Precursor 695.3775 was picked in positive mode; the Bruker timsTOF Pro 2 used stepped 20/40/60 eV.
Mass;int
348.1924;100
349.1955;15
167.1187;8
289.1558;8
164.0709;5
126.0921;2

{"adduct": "[2M+H]+", "formula": "C18H25N3O4", "rdbe": "8", "smiles": "C12COCCC1(C(=O)NC)CN(C(=O)c1cc(O)nc(C(C)C)c1)C2"}
